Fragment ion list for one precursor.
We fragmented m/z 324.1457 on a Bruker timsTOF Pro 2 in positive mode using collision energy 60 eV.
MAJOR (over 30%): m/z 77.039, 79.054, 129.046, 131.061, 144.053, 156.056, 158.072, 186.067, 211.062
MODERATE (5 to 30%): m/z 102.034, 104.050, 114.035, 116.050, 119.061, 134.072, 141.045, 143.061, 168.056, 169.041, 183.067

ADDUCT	[M+H]+
FORMULA	C17H17N5O2
SMILES	O=c1[nH]c(NC2C=CC(CO)C2)nc2c1cnn2-c1ccccc1
NAME	6-{[(1S,4R)-4-(hydroxymethyl)cyclopent-2-en-1-yl]amino}-1-phenyl-1H,4H,5H-pyrazolo[3,4-d]pyrimidin-4-one
